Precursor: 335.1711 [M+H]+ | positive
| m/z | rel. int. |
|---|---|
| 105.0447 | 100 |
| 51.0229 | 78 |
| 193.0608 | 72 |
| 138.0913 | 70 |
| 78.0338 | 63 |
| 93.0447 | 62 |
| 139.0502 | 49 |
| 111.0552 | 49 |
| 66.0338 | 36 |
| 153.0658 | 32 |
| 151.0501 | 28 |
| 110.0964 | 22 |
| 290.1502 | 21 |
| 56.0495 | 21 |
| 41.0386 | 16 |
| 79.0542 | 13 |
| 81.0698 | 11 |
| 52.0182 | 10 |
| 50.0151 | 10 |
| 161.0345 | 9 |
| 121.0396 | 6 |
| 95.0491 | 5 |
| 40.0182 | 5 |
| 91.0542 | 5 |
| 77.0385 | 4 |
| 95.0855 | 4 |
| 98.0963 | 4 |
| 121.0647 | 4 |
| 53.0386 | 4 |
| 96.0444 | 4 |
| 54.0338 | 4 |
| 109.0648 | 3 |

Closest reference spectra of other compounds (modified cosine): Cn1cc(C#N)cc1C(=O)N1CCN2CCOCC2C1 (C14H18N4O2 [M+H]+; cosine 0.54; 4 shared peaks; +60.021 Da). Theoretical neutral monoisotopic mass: 334.1641. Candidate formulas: C16H22N4O4 (-0.8 ppm), C8H24ClFN8O3 (-1.7 ppm), C11H23ClN8O2 (+1.7 ppm), C15H25F2N2O2P (+4.9 ppm); 19 CHNOPSFCl formulas within 5 ppm. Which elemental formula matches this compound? C16H22N4O4. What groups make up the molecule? ester; amide; methoxy; secondary amine; pyridine. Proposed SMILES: COC(=O)c1cccc(NC(=O)CNC2(C(N)=O)CCCCC2)n1. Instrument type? Orbitrap ID-X, MSn scans merged into one pseudo-MS2. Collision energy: merged NCE 20/30/40/60.
